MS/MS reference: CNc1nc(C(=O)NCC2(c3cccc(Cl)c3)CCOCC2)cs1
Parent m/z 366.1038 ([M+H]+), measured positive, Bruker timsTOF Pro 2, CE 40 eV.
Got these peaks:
# 30-100%
141.012 [C5H5N2OS+]
# 5-30%
113.017 [C4H5N2S+]	125.016 [C7H6Cl+]	140.028 [C5H6N3S+]
# 0-5%
128.063 [C10H8+]	159.023	163.031 [C10H8Cl+]	165.046
CCS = 188.7
